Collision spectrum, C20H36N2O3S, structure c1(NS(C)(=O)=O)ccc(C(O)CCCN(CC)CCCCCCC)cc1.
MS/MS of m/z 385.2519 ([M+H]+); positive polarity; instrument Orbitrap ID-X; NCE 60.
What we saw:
144.080, 100
117.069, 93
154.158, 25
72.080, 20
143.072, 17
145.064, 13
119.072, 12
98.096, 8
115.054, 8
155.060, 8
112.111, 7
146.096, 6
